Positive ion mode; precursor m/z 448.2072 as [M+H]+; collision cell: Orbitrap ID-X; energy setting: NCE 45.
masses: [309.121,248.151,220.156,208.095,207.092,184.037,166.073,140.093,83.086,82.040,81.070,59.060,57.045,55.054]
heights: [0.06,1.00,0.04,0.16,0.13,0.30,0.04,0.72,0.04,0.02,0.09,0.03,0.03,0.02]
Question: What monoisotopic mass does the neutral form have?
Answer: 447.1994
Question: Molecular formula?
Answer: C21H24F3N7O
Question: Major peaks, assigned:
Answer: 248.151 C12H18N5O+, 207.092 C14H11N2+, 184.037 C9H5F3N+, 140.093 C5H10N5+, 81.070 C6H9+
Question: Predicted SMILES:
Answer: CNc1nc(C)nc(NC2CCCC(C(=O)NCc3ccc(C#N)cc3C(F)(F)F)C2)n1
